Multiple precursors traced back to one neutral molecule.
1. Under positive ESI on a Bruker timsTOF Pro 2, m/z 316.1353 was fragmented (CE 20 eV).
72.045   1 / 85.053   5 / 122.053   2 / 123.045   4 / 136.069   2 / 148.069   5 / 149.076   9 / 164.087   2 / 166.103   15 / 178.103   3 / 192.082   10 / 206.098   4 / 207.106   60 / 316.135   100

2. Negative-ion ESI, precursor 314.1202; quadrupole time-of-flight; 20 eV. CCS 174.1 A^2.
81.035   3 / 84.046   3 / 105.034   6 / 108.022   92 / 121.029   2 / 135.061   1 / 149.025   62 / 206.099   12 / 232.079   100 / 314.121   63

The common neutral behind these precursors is 315.1280 from 316.1353 as [M+H]+; 315.1275 from 314.1202 as [M-H]-.
Q: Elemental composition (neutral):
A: C18H18FNO3
Q: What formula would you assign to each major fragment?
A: from the [M+H]+ precursor, 207.106 C12H14FNO+, 192.082 C11H11FNO+, 166.103 C10H13FN+, 149.076 C10H10F+, 85.053 C4H7NO+
Q: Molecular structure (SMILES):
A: O=C(COc1ccccc1O)N1CCC(c2ccc(F)cc2)C1
